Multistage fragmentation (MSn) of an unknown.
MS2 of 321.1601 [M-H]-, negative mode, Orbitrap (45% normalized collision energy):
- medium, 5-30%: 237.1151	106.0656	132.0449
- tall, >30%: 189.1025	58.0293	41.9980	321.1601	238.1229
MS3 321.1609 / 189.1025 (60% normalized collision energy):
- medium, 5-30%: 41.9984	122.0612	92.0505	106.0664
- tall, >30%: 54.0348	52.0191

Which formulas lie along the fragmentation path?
C20H21N2O2-, minus C9H8O gives C11H13N2O-
Question: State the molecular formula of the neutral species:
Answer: C20H22N2O2
Question: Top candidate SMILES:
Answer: O=C(CCc1ccccc1)Nc1ccc(CC(=O)NC2CC2)cc1
